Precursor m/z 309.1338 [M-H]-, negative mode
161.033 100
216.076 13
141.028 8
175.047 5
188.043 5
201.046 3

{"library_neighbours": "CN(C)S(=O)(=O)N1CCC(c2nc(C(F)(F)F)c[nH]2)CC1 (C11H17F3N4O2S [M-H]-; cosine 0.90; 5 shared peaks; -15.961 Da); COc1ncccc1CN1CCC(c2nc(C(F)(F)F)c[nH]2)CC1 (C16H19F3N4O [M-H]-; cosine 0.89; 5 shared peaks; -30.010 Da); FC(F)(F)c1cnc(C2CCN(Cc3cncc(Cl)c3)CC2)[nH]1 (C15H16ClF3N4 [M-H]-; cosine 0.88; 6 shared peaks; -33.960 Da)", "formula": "C15H17F3N4", "smiles": "FC(F)(F)c1c[nH]c(C2CCN(Cc3cccnc3)CC2)n1", "instrument": "Bruker timsTOF Pro 2", "collision_energy": "60 eV", "ccs": "174.0"}
